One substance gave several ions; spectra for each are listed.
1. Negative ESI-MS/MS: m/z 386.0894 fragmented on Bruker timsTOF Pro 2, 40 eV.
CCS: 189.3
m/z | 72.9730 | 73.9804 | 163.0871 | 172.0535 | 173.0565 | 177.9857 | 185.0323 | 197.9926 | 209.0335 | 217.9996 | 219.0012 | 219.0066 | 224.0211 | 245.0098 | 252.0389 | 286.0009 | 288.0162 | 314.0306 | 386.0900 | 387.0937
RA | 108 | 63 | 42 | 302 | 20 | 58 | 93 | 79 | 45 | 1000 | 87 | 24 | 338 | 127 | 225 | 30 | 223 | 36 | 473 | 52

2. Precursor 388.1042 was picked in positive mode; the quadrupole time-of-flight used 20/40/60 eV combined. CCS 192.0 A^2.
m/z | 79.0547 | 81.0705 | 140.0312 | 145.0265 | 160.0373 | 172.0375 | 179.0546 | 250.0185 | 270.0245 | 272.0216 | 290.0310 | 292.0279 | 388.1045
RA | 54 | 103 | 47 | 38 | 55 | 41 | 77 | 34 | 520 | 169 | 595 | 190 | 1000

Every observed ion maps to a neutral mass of 387.0967 from 386.0894 as [M-H]-; 387.0969 from 388.1042 as [M+H]+.
{"formula": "C17H17ClF3N3O2", "fragments": "from the [M-H]- precursor, 288.0162 C11H6ClF3N3O-; 286.0009 C11H4ClF3N3O-; 252.0389 C11H5F3N3O-; 245.0098 C10H5ClF3N2-; 209.0335 C10H4F3N2-", "smiles": "O=c1c(Cl)c(NC2CCC(O)CC2)cnn1-c1cccc(C(F)(F)F)c1"}
